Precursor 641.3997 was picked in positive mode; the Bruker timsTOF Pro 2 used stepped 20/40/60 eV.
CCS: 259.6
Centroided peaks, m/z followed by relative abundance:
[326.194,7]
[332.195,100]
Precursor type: [2M+Na]+
Determine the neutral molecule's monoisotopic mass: 309.2052
Candidate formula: C16H27N3O3
Fragment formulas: 332.195 C16H27N3NaO3+
